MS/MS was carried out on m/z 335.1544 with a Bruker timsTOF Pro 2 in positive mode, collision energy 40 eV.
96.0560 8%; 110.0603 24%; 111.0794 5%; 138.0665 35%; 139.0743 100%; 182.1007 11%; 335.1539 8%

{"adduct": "[M+H]+", "candidate_formulas": "C11H25F2N2O5P (+0.6 ppm), C16H22N4O2S (+2.3 ppm), C14H21F3N4S (+9.6 ppm); 55 CHNOPSFCl formulas within 10 ppm", "formula": "C16H22N4O2S", "precursor_ion": "C16H23N4O2S+", "rdbe": "8", "groups": "thiazole", "smiles": "O1CCn2c(nnc2Cn2c3c(sc2=O)CC(CCC)CC3)C1"}
